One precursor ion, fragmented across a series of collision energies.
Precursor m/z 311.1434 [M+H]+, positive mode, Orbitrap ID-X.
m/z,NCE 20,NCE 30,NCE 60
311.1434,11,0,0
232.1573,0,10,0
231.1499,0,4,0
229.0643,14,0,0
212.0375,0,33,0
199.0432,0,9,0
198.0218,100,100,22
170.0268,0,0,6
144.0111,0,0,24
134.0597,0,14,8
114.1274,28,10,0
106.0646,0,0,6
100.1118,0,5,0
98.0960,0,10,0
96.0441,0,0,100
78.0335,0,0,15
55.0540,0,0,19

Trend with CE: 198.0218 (C8H8NO3S+) dominant early, 96.0441 (C5H6NO+) dominant late.
FRAGMENTS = 229.0643 C9H13N2O3S+; 212.0375 C9H10NO3S+; 198.0218 C8H8NO3S+; 144.0111 C5H6NO2S+; 114.1274 C7H16N+; 98.0960 C6H12N+; 96.0441 C5H6NO+; 78.0335 C5H4N+
FORMULA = C15H22N2O3S
SMILES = CC(C(=O)N(C)C1CCCCC1)S(=O)(=O)c1ccccn1
